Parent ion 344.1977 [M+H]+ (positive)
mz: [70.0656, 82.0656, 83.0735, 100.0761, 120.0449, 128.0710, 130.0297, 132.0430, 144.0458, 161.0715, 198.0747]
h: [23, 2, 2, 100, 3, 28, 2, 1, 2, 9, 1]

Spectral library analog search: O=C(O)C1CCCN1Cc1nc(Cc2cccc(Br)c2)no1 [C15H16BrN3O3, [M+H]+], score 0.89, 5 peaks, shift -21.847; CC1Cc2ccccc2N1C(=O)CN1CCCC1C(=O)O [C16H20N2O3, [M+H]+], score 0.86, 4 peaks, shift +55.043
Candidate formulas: C19H25N3O3 (+2.4 ppm), C14H31FNO5P (-5.7 ppm), C14H25F4N3O2 (+6.2 ppm), C13H30ClN3O5 (+8.8 ppm), C24H25NO (-9.3 ppm); 39 CHNOPSFCl formulas within 10 ppm
Q: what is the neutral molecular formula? C19H25N3O3
Any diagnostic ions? 70.0656 = pyrrolinium (proline/pyrrolidine immonium)
Functional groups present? ester, tertiary amine, benzene ring, pyrrolidine, pyrimidine
What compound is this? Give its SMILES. Cn1c(CN2CCCC2C(=O)OC(C)(C)C)nc2ccccc2c1=O
Instrument: Bruker timsTOF Pro 2
Collision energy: 60 eV
Collision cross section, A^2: 183.8
